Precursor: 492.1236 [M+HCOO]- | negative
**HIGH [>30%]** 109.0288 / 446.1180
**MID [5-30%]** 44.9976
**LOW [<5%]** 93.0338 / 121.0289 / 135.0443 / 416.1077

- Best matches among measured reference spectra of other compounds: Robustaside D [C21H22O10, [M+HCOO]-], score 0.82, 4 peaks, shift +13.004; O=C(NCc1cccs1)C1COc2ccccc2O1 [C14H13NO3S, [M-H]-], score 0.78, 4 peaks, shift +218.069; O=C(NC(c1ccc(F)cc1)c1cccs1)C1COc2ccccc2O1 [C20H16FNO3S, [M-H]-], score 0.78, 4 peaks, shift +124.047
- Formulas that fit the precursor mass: C24H21N3O4S (+0.3 ppm), C12H21F3N7O6P (+2.4 ppm), C17H32ClFNO3PS2 (+4.5 ppm); 129 CHNOPSFCl formulas within 5 ppm
- Assigned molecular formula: C24H21N3O4S
- What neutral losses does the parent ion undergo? CH2O2 (formic acid from the adduct) to 446.1180
- Translate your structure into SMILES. CCN1C(=O)c2cccnc2Sc2cc(CNC(=O)C3COc4ccccc4O3)ccc21
- Which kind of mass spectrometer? Orbitrap ID-X
- CE: stepped or merged NCE 15/20/60
